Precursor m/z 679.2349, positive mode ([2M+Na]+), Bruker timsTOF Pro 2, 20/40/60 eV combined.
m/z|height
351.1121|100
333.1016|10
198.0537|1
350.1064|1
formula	C18H17FN2O3
rdbe	11
name	3-fluoro-N-[2-(8-hydroxy-1,2,3,4-tetrahydroquinolin-1-yl)-2-oxoethyl]benzamide
smiles	O=C(NCC(=O)N1CCCc2cccc(O)c21)c1cccc(F)c1
